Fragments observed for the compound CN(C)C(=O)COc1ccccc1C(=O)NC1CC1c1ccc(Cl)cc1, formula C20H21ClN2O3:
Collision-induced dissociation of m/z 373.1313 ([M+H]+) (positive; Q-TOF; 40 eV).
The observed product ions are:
Abundant (above 30% of base peak): 206.082 [C11H12NO3+] 178.087 [C10H12NO2+] 135.045 [C8H7O2+] 86.060 [C4H8NO+]
Less abundant (5-30%): 151.032 [C9H8Cl+] 150.092 [C9H12NO+] 116.063 [C9H8+] 115.055 [C9H7+]
CCS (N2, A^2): 196.6
